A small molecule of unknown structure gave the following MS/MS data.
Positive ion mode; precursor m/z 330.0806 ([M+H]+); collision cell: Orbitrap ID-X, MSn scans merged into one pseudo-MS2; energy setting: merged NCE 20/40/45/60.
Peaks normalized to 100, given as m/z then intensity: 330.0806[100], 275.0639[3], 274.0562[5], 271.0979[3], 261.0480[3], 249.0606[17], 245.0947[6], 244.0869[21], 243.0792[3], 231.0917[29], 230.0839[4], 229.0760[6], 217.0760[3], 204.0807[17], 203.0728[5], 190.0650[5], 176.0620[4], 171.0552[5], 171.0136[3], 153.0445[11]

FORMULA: C18H11N5S
GROUPS: benzene ring, pyridine
SMILES: c1ccc2c(-c3nn4cnnc4s3)cc(-c3ccccc3)nc2c1
